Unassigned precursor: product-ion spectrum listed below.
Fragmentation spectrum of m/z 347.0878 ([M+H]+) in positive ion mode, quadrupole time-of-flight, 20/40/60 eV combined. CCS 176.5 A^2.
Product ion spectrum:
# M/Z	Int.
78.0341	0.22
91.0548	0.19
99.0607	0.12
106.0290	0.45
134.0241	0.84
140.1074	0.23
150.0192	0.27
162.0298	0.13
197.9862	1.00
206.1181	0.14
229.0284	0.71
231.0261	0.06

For [M+H]+ the neutral molecule weighs 347.0878 - 1.0073 = 346.0805.
Taking C14H16F2N2O4S from the 111 candidates at 10 ppm (+1.8 ppm error, RDBE 7).
Explained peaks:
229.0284 C8H9N2O4S+, loss of C6H8F2
197.9862 C7H4NO4S+, loss of C7H13F2N
134.0241 C7H4NO2+, loss of C7H13F2NO2S
106.0290 C6H4NO+, loss of C8H13F2NO3S
99.0607 C6H8F+, loss of C8H9FN2O4S
Our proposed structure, CN(C1CCC(F)(F)CC1)S(=O)(=O)c1ccc2[nH]c(=O)oc2c1, matches the formula C14H16F2N2O4S.
